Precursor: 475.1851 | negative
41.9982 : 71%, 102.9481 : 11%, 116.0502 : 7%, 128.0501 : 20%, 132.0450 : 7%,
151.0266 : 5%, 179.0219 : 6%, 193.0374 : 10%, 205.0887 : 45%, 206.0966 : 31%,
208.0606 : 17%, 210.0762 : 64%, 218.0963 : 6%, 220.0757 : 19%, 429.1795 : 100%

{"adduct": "[M+HCOO]-", "neutral_mass": "430.1893", "formula": "C26H26N2O4", "precursor_ion": "C27H27N2O6-", "neutral_losses": "CH2O2 (formic acid from the adduct) to 429.1795", "diagnostic_ions": "41.9982 = cyanate", "class": "Organoheterocyclic compounds > Indoles and derivatives", "smiles": "COc1cc(C(=O)NCC(c2ccccc2)c2c[nH]c3ccccc23)cc(OC)c1OC", "instrument": "Orbitrap ID-X, MSn scans merged into one pseudo-MS2", "collision_energy": "stepped or merged NCE 15/20/40/60"}
